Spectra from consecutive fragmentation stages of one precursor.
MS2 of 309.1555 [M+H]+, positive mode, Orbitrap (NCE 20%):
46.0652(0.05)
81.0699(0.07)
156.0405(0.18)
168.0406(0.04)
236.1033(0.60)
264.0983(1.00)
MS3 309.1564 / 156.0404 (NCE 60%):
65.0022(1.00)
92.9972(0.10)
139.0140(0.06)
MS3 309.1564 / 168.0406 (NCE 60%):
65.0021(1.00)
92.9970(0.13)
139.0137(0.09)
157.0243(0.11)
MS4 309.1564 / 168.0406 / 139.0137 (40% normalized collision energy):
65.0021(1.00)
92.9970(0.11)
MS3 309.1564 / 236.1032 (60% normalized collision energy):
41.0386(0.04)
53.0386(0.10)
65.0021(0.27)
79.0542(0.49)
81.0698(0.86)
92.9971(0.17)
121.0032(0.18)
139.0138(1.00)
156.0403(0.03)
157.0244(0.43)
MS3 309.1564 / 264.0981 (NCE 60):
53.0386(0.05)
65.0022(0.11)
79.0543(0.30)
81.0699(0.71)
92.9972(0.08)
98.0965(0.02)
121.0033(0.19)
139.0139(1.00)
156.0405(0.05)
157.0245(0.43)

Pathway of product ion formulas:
C14H21N4O4+, minus C9H15NO gives C5H6N3O3+
C14H21N4O4+, minus C8H15NO gives C6H6N3O3+, minus CH3N gives C5H3N2O3+
C14H21N4O4+, minus C3H7NO gives C11H14N3O3+
C14H21N4O4+, minus C2H7N gives C12H14N3O4+
formula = C14H20N4O4
smiles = CN(C)C(=O)C1(CNC(=O)c2cc(C(=O)O)[nH]n2)CCCC1
